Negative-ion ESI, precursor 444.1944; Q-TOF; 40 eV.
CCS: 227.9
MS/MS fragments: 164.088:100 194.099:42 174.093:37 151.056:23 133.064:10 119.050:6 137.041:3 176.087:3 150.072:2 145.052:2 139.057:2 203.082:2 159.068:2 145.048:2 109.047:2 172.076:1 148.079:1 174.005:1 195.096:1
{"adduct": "[M+HCOO]-", "formula": "C22H26FN3O3", "groups": "urea, benzene ring, pyridine, morpholine, aryl fluoride", "smiles": "Cc1cc(C2CN(C(=O)NCc3ccc(OCC4CC4)nc3)CCO2)ccc1F", "name": "N-{[6-(cyclopropylmethoxy)pyridin-3-yl]methyl}-2-(4-fluoro-3-methylphenyl)morpholine-4-carboxamide"}
